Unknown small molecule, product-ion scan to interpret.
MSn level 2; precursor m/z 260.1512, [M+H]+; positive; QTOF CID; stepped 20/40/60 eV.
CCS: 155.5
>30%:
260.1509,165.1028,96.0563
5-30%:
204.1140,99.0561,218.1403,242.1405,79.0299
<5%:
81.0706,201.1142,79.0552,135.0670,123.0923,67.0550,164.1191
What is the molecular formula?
C13H17N5O
Molecular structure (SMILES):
Cc1nnc(CC2CCC(Nc3ncccn3)C2)o1
